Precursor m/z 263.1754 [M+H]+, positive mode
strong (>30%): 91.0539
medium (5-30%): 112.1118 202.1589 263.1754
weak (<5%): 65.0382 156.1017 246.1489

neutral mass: 262.1681
candidate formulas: C15H22N2O2 (0.0 ppm), C8H22N8S (-2.6 ppm), C10H23ClN6 (+3.2 ppm), C12H23FN2O3 (-4.4 ppm)
formula: C15H22N2O2
fragments: 246.1489 C15H20NO2+; 202.1589 C14H20N+; 156.1017 C8H14NO2+; 112.1118 C7H14N+; 91.0539 C7H7+
neutral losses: H3N (ammonia) to 246.1489
rdbe: 6
smiles: CC1(C)CC(N)CN(C(=O)OCc2ccccc2)C1
instrument: Orbitrap ID-X
collision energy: merged NCE 20/30/60
